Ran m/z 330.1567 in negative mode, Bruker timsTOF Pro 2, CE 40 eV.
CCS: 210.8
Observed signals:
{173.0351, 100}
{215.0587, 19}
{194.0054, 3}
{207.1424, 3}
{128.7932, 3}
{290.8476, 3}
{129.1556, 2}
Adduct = [M-H]-
Formula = C16H21N5O3
Groups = amide; pyridine; pyrazole
Smiles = CC(C)Oc1ccc(C(=O)Nc2cnn(CC(=O)N(C)C)c2)cn1
